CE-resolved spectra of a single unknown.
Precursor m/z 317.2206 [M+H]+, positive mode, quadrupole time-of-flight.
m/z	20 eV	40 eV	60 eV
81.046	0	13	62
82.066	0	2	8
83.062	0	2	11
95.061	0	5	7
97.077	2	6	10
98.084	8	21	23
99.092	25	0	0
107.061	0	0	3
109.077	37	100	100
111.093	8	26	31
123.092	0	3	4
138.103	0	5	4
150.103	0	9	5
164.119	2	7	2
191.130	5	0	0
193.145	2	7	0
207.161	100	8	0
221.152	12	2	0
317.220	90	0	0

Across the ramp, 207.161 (C11H19N4+) is the base peak at the low end and 109.077 (C6H9N2+) at the high end.
- MS2 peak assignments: 221.152 C10H17N6+, 207.161 C11H19N4+, 111.093 C6H11N2+, 109.077 C6H9N2+, 99.092 C5H11N2+, 98.084 C5H10N2+, 83.062 C4H7N2+, 81.046 C4H5N2+
- State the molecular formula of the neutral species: C15H24N8
- Molecule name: 1-[(1-cyclopropyl-1H-1,2,3,4-tetrazol-5-yl)methyl]-4-[(1-ethyl-1H-imidazol-2-yl)methyl]piperazine
- Connectivity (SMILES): CCn1ccnc1CN1CCN(Cc2nnnn2C2CC2)CC1
